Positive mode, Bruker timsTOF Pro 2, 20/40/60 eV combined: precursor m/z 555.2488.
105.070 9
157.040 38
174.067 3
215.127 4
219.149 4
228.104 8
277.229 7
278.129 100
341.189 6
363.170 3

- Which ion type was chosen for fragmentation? [2M+H]+
- Monoisotopic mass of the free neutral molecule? 277.1215
- Write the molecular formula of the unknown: C17H15N3O
- Any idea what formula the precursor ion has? C34H31N6O2+
- Formula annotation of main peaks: 278.129 C17H16N3O+, 157.040 C9H5N2O+, 105.070 C8H9+
- Annotation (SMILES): O=C(NCCc1ccccc1)c1ccc2nccnc2c1
